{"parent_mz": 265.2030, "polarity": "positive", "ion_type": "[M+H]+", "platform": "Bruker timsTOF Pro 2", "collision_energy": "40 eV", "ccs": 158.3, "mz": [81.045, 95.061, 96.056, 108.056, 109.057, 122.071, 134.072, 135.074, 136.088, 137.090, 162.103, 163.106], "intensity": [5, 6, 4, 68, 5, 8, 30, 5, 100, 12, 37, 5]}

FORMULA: C14H24N4O
SMILES: CC(C)C(O)CN1CCCN(c2cccnn2)CC1
